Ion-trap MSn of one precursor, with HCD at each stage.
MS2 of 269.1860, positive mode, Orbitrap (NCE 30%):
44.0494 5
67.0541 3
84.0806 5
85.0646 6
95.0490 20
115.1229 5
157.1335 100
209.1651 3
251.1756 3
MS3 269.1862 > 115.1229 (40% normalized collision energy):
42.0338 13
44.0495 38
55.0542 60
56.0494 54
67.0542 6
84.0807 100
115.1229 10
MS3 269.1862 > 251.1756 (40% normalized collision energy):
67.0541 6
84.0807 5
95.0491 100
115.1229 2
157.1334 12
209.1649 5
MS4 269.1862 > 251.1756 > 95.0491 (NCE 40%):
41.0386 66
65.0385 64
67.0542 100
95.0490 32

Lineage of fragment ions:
C14H25N2O3+ -(C8H10O3)-> C6H15N2+
C14H25N2O3+ -(H2O)-> C14H23N2O2+ -(C8H16N2O)-> C6H7O+
What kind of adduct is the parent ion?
[M+H]+
Provide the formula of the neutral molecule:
C14H24N2O3
SMILES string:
CC(=O)N1CCC(CN(C)C(=O)C2(O)CCCC2)C1
